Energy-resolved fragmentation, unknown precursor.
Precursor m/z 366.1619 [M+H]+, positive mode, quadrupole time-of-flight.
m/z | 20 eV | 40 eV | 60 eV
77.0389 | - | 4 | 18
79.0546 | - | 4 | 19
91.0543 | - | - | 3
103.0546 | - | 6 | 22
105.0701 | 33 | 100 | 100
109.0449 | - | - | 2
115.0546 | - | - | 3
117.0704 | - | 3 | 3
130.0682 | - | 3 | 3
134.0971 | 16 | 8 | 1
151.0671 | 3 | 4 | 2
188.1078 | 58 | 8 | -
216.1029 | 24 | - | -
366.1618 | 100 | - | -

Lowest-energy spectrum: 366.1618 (C21H21FN3O2+) on top. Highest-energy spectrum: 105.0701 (C8H9+) on top.
{"fragments": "105.0701 C8H9+, 103.0546 C8H7+, 79.0546 C6H7+, 77.0389 C6H5+", "formula": "C21H20FN3O2", "name": "4-[3-(4-fluoro-3-methylphenyl)-1,2,4-oxadiazol-5-yl]-1-(2-phenylethyl)pyrrolidin-2-one", "smiles": "Cc1cc(-c2noc(C3CC(=O)N(CCc4ccccc4)C3)n2)ccc1F"}
